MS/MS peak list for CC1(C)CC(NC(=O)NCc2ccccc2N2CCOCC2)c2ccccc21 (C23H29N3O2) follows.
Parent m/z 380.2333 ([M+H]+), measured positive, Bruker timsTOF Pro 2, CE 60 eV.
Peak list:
strong (>30%): 91.0548 [C7H7+] 117.0705 [C9H9+] 118.0657 [C8H8N+] 120.0813 [C8H10N+] 131.0734 [C9H9N+] 145.1020 [C11H13+] 146.0972 [C10H12N+] 148.1127 [C10H14N+] 176.1077 [C11H14NO+]
medium (5-30%): 105.0704 [C8H9+] 117.0579 [C8H7N+] 119.0736 [C8H9N+] 130.0658 [C9H8N+] 132.0810 [C9H10N+] 133.0890 [C9H11N+] 164.1075 [C10H14NO+]
